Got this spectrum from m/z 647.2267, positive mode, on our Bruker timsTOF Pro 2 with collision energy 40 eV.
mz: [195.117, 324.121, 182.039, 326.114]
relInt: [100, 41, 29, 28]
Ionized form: [2M+H]+. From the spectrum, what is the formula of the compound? C18H17N3OS. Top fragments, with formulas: 195.117 C15H15+; 182.039 C7H8N3OS+. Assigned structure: O=C(c1csnn1)N1CCCC1Cc1cccc2ccccc12.
